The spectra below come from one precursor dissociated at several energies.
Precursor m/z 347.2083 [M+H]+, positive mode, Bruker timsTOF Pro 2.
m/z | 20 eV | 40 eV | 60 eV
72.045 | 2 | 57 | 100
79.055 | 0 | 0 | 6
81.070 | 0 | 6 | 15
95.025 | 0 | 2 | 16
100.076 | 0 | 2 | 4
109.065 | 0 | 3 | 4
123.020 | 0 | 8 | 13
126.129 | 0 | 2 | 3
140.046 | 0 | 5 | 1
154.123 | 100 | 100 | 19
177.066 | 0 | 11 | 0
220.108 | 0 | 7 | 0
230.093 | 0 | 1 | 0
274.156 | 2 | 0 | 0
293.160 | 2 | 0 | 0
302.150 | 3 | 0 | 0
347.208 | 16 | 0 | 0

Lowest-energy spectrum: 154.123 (C9H16NO+) on top. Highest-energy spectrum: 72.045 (C3H6NO+) on top.
{"fragments": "177.066 C9H9N2O2+; 154.123 C9H16NO+; 123.020 C5H3N2O2+; 95.025 C4H3N2O+; 81.070 C6H9+; 72.045 C3H6NO+", "formula": "C18H26N4O3", "smiles": "CN(C)C(=O)C1CCCC(NC(=O)c2cnc(OCC3CC3)cn2)C1", "name": "5-(cyclopropylmethoxy)-N-[3-(dimethylcarbamoyl)cyclohexyl]pyrazine-2-carboxamide"}
